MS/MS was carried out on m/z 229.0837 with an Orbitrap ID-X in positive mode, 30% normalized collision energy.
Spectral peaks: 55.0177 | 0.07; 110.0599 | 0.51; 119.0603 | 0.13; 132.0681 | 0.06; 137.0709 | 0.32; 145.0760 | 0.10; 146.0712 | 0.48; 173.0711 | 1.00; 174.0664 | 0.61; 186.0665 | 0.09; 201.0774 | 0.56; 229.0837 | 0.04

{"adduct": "[M+H]+", "neutral_mass": "228.0760", "precursor_ion": "C10H9N6O+", "fragments": "132.0681 C8H8N2+; 119.0603 C7H7N2+", "formula": "C10H8N6O", "rdbe": "10", "class": "Organoheterocyclic compounds / Pyridopyrimidines", "groups": "pyridine, pyrimidine", "smiles": "c1(=O)c(-c2nn[nH]n2)cnc2c(C)cccn12", "name": "Pemirolast"}
